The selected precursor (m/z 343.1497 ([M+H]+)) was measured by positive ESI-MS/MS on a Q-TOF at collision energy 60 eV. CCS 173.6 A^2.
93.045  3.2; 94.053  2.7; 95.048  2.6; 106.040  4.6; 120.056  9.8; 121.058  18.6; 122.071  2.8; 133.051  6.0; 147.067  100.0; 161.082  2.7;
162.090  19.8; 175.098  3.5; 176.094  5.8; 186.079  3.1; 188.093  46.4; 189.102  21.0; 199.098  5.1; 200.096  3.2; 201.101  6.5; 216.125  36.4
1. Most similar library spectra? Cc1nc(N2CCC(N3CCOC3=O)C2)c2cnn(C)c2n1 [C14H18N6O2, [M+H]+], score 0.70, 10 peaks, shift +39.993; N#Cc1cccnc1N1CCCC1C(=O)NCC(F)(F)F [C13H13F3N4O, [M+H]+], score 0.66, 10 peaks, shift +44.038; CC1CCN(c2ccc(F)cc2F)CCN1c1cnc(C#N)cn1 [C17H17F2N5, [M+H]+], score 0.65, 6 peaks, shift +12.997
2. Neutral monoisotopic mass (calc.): 342.1416
3. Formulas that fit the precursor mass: C14H17F3N6O (+2.4 ppm), C18H21F3O3 (-5.4 ppm), C21H23FOS (-8.6 ppm); 62 CHNOPSFCl formulas within 10 ppm
4. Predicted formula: C14H17F3N6O
5. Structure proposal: n1c(C)nc(N2CCCC2C(=O)NCC(F)(F)F)c2cnn(C)c12
6. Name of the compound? 1-{1,6-dimethyl-1H-pyrazolo[3,4-d]pyrimidin-4-yl}-N-(2,2,2-trifluoroethyl)pyrrolidine-2-carboxamide
